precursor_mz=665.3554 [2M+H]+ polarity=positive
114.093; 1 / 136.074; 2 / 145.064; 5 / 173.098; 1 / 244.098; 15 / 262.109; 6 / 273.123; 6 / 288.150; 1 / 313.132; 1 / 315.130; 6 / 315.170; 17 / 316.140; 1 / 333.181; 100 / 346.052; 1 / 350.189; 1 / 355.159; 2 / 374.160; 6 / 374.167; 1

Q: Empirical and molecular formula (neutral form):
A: C18H24N2O4
Q: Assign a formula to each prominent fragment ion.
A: 333.181 C18H25N2O4+; 315.170 C18H23N2O3+; 244.098 C14H14NO3+
Q: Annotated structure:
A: CC(C)N1CC(C(=O)NCC(Cc2ccccc2)C(=O)O)CC1=O
Q: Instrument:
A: Bruker timsTOF Pro 2
Q: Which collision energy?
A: 40 eV
Q: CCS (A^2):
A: 249.2
